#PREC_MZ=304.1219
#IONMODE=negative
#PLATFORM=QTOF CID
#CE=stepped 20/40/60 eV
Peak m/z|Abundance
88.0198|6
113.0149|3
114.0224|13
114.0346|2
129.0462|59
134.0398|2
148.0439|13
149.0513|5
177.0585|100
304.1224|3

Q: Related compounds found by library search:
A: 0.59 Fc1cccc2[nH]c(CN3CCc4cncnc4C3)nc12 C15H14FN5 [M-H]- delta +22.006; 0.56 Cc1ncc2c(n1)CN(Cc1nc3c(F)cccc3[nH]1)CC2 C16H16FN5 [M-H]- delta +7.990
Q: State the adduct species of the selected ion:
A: [M-H]-
Q: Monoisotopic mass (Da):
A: 305.1288
Q: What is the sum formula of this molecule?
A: C14H16FN5O2
Q: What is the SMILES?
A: Cc1nnnn1-c1ccc(C(=O)NC2CCCOC2)c(F)c1
